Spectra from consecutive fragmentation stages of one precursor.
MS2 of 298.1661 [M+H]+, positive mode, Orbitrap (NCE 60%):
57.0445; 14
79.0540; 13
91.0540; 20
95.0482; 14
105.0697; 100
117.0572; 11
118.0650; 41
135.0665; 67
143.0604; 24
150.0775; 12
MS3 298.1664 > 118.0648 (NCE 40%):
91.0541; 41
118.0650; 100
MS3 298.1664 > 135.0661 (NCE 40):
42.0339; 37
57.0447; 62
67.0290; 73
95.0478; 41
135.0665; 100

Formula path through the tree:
C16H20N5O+ -(C8H12N4O)-> C8H8N+
C16H20N5O+ -(C10H13NO)-> C6H7N4+
Question: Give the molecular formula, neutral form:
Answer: C16H19N5O
Question: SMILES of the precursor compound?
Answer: CCOCc1ccccc1CNc1ccc2nc(C)nn2n1
